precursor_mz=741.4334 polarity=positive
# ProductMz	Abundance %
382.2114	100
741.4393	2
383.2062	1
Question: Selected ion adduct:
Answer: [2M+Na]+
Question: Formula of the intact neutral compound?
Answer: C20H29N3O3
Question: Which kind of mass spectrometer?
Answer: Bruker timsTOF Pro 2
Question: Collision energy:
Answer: 20 eV
Question: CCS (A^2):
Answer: 266.6
